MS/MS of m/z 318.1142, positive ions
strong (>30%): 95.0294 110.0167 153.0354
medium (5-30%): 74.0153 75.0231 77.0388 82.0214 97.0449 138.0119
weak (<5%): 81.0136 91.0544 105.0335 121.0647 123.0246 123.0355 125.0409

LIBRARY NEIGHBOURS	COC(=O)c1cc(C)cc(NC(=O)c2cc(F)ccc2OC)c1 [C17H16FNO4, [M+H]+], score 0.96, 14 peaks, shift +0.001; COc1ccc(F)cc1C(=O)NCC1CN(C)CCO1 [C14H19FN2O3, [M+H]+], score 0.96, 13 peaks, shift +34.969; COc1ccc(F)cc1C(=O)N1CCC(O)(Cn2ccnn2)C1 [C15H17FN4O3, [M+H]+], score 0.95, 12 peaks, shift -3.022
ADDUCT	[M+H]+
NEUTRAL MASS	317.1063
FORMULA	C17H16FNO4
FRAGMENTS	153.0354 C8H6FO2+; 138.0119 C7H3FO2+; 110.0167 C6H3FO+; 97.0449 C6H6F+; 95.0294 C6H4F+; 82.0214 C5H3F+; 77.0388 C6H5+; 75.0231 C6H3+
GROUPS	ester, amide, methoxy, benzene ring, aryl fluoride
SMILES	COC(=O)C(NC(=O)c1cc(F)ccc1OC)c1ccccc1
INSTRUMENT	Bruker timsTOF Pro 2
COLLISION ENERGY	60 eV
CCS	169.5
